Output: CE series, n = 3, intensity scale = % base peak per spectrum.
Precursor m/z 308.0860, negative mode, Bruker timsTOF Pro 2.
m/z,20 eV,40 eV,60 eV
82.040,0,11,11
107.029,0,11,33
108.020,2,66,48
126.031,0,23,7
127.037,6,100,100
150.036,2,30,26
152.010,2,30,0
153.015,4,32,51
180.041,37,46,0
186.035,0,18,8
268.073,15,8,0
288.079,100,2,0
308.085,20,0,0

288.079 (C14H11FN3O3-) rules the low-energy spectrum, and 127.037 (C7H5F2-) rules the high-energy one.
Question: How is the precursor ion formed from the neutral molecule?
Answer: [M-H]-
Question: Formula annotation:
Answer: C14H13F2N3O3
Question: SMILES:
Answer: CCOC(=O)c1cc(NC(=O)Cc2cccc(F)c2F)[nH]n1
